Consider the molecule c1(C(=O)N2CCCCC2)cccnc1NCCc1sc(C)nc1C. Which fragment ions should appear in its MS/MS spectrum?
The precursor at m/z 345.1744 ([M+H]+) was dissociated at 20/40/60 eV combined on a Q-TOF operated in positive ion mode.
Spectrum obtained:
99.0268 (12), 126.0381 (13, C6H8NS+), 140.0534 (38, C7H10NS+), 185.0713 (15, C11H9N2O+), 201.0488 (29, C11H9N2S+), 219.0589 (21), 260.0861 (70, C13H14N3OS+), 345.1749 (100, C18H25N4OS+)
